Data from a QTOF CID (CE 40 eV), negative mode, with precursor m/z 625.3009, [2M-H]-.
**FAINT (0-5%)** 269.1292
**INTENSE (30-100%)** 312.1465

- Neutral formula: C16H19N5O2
- MS2 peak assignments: 312.1465 C16H18N5O2-
- SMILES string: O=C(Nc1ccc(Cc2nnn[nH]2)cc1)C1CC12CCOCC2
